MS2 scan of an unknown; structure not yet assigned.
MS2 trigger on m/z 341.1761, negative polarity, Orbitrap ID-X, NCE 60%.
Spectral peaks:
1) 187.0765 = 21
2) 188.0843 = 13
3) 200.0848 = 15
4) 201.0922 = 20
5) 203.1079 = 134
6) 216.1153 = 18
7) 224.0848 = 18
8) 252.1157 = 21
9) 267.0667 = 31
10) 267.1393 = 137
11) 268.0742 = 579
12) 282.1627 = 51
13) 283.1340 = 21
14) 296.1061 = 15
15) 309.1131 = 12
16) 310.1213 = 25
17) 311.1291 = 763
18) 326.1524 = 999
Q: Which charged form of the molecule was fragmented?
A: [M-H]-
Q: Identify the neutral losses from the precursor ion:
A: CH3 (a methyl radical) to 326.1524
Q: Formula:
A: C21H26O4
Q: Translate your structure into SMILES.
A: COc1c(C(C)C)cc(O)c2c1CCC1C3=C(CCC21C)C(=O)OC3
Q: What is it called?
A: Neotriptophenolide
